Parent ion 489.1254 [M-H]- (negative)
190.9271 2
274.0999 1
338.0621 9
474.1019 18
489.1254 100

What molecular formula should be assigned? C22H26N4O5S2
Peak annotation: 474.1019 C21H22N4O5S2-
Neutral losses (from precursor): CH3 (a methyl radical) to 474.1019
Compound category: Benzenoids > Benzene and substituted derivatives > Sulfanilides
Annotated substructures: amide; methoxy; aniline nitrogen; sulfonamide; benzene ring; pyrrolidine; thiazole
Q: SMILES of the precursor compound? COc1ccc(NS(=O)(=O)c2cc(-c3nc(C)c(C(=O)N4CCCC4)s3)n(C)c2)c(OC)c1
Instrument: Orbitrap ID-X
CE: NCE 20
